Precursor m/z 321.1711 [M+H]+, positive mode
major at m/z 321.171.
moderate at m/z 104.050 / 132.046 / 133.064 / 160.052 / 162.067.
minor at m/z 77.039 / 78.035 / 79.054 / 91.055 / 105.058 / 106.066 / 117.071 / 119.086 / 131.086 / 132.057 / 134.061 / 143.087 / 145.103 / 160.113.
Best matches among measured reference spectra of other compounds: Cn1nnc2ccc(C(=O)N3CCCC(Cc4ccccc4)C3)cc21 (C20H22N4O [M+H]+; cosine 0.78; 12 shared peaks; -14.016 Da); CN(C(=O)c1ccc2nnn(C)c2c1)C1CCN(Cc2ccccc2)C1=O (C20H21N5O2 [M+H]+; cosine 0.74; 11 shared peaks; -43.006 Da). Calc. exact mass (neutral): 320.1637. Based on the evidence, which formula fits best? C19H20N4O. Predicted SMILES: Cn1nnc2ccc(C(=O)N3CCCc4ccccc4CC3)cc21. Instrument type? Bruker timsTOF Pro 2. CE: 40 eV. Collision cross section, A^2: 176.2.
